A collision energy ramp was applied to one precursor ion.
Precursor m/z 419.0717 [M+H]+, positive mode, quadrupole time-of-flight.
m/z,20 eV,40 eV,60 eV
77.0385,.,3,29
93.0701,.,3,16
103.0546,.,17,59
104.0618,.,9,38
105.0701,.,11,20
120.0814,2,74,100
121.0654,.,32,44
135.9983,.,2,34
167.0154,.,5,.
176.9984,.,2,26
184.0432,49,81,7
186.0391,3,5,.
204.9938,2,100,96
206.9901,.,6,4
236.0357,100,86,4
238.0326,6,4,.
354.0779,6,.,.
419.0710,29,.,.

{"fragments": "236.0357 C9H9F3NOS+, 204.9938 C8H4F3OS+, 184.0432 C8H10NO2S+, 105.0701 C8H9+, 104.0618 C8H8+, 103.0546 C8H7+, 77.0385 C6H5+", "formula": "C17H17F3N2O3S2", "smiles": "CC(c1ccc(S(N)(=O)=O)cc1)N(C)C(=O)c1ccc(SC(F)(F)F)cc1"}
